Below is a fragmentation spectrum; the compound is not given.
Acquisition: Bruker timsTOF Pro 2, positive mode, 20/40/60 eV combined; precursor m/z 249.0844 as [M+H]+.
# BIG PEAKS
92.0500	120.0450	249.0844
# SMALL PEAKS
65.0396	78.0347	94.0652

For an [M+H]+ ion, the uncharged species has mass 249.0844 - 1.0073 = 248.0771 Da.
Elemental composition C13H10F2N2O (+4.0 ppm, RDBE 9), picked from 19 formulas within 10 ppm.
Top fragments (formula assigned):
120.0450 C7H6NO+, loss of C6H5F2N
94.0652 C6H8N+, loss of C7H3F2NO
92.0500 C6H6N+, loss of C7H5F2NO
Fragment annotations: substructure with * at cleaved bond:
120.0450 *C(=O)c1cccnc1C
94.0652 *c1cccnc1C
92.0500 *c1cccnc1C
This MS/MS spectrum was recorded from Cc1ncccc1C(=O)Nc1cccc(F)c1F, which has the formula C13H10F2N2O.
